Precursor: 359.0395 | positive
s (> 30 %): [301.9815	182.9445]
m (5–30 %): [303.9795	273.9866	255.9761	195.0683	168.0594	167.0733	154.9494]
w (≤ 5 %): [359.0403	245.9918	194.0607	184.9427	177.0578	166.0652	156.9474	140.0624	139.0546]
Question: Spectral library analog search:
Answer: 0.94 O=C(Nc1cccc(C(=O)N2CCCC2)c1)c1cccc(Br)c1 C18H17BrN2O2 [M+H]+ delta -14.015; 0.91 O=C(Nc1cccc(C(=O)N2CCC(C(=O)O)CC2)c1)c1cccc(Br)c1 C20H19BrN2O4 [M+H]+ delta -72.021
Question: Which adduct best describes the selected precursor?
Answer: [M+H]+
Question: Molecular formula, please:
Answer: C17H15BrN2O2
Question: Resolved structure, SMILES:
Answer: O=C(Nc1cccc(C(=O)NC2CC2)c1)c1cccc(Br)c1
Question: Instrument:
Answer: Bruker timsTOF Pro 2
Question: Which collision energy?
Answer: 20/40/60 eV combined
Question: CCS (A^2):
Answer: 186.4
